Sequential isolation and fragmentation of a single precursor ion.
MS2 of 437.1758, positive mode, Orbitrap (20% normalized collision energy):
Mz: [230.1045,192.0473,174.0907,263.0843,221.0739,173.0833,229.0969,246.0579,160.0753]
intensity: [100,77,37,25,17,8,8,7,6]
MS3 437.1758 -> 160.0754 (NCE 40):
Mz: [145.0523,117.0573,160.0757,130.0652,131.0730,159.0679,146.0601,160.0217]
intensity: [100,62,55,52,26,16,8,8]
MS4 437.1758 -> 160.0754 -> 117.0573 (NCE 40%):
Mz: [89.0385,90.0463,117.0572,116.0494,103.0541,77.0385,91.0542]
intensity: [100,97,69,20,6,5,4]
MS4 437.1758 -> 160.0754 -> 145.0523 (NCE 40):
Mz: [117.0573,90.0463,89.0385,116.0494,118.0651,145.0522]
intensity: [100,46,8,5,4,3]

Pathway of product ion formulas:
C22H25N6O2S+ -(C12H15N5OS)-> C10H10NO+ -(C2H3O)-> C8H7N+
C22H25N6O2S+ -(C12H15N5OS)-> C10H10NO+ -(CH3)-> C9H7NO+
Ion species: [M+H]+. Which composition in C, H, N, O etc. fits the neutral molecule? C22H24N6O2S. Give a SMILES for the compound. CCc1ccccc1-n1nnnc1SCC(=O)NCCc1c[nH]c2cc(OC)ccc12.
